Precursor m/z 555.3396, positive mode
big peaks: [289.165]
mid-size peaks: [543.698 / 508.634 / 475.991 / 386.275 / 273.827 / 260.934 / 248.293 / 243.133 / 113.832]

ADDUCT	[2M+Na]+
NEUTRAL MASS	266.1743
FORMULA	C13H22N4O2
INSTRUMENT	Bruker timsTOF Pro 2
COLLISION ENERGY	20 eV
CCS	240.8
